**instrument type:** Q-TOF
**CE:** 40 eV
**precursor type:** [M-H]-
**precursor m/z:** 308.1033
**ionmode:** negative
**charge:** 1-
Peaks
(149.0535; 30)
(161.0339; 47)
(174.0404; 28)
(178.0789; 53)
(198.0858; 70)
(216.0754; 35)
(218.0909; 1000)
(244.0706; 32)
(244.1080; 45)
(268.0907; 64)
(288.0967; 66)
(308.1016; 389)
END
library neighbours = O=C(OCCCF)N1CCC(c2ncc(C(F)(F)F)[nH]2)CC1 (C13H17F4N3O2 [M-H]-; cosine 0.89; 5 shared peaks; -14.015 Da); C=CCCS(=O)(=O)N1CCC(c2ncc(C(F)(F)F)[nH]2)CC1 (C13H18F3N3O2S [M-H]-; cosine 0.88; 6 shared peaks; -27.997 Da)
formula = C12H15F4N3O2
precursor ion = C12H14F4N3O2-
smiles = O=C(OCCF)N1CCC(c2ncc(C(F)(F)F)[nH]2)CC1
name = 2-fluoroethyl 4-[5-(trifluoromethyl)-1H-imidazol-2-yl]piperidine-1-carboxylate
